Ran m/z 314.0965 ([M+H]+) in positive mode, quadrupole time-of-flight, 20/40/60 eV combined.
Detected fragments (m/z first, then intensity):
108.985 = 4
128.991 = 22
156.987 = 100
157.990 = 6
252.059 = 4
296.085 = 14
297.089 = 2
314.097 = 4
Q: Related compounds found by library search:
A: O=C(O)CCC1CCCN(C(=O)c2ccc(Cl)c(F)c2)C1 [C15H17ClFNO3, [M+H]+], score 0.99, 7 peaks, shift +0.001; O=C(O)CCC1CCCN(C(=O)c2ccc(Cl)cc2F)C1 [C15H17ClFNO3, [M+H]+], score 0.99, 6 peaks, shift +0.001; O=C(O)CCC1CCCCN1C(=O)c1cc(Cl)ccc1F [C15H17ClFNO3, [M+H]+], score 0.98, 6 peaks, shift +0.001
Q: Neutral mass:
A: 313.0881
Q: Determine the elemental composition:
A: C15H17ClFNO3
Q: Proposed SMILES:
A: O=C(O)CCC1CCCN(C(=O)c2cc(Cl)ccc2F)C1
